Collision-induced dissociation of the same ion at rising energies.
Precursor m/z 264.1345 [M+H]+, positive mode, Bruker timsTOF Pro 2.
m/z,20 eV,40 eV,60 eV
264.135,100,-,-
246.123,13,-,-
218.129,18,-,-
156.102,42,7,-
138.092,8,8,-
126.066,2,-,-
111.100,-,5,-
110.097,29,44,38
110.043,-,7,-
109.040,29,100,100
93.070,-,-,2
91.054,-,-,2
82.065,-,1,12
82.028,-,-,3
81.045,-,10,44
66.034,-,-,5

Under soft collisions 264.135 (C13H18N3O3+) leads; under hard collisions 109.040 (C5H5N2O+) leads.
Give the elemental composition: C13H17N3O3. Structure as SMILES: Cc1nc(C(=O)N2CCC3(C(=O)O)CCCC23)c[nH]1.
